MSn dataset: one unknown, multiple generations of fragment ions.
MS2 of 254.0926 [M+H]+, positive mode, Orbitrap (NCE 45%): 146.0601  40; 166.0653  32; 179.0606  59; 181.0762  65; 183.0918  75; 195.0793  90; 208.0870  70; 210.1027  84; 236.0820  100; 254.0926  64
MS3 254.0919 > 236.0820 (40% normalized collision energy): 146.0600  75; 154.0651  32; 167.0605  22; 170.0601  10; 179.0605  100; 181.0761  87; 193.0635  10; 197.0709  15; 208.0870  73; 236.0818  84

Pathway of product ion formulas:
C14H12N3O2+ -(H2O)-> C14H10N3O+
What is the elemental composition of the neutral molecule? C14H11N3O2. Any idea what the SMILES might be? Cn1nc(C(=O)O)c2c(-c3ccccc3)ccnc21. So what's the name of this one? 1-methyl-4-phenyl-1H-pyrazolo[3,4-b]pyridine-3-carboxylic acid.
